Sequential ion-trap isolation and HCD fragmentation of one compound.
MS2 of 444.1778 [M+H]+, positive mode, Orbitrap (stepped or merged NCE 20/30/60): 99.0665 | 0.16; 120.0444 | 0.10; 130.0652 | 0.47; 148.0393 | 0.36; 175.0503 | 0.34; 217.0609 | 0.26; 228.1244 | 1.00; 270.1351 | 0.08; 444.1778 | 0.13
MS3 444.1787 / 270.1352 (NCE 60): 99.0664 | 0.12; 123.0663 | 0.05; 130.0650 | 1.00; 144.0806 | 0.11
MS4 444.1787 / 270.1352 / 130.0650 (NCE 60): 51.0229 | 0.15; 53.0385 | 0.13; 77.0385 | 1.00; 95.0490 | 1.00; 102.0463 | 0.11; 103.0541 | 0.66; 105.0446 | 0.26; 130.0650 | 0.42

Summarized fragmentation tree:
C23H22N7O3+, minus C9H6N2O2 gives C14H16N5O+, minus C5H8N4O gives C9H8N+
Question: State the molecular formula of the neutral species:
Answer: C23H21N7O3
Question: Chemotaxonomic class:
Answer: Benzodiazepines
Question: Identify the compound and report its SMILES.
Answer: O=C(CC1NC(=O)c2ccccc2NC1=O)Nc1n[nH]c(CCc2c[nH]c3ccccc23)n1
